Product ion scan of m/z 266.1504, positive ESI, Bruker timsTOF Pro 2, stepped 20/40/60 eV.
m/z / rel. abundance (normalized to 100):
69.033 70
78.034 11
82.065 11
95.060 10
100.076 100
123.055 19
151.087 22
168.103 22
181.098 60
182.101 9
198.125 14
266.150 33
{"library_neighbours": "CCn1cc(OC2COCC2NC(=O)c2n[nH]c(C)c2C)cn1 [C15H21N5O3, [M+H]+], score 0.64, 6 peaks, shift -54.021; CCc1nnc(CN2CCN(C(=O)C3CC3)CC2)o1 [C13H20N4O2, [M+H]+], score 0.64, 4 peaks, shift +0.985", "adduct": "[M+H]+", "neutral_mass": "265.1426", "candidate_formulas": "C13H19N3O3 (+1.8 ppm), C11H24NO4P (-4.4 ppm), C8H20ClN7O (+5.0 ppm), C7H20N7O2P (+5.7 ppm), C13H19F4N (-8.4 ppm); 10 CHNOPSFCl formulas within 10 ppm", "formula": "C13H19N3O3", "precursor_ion": "C13H20N3O3+", "smiles": "O1CCC(NC(=O)C2CC2)(c2nc(CC)no2)CC1"}
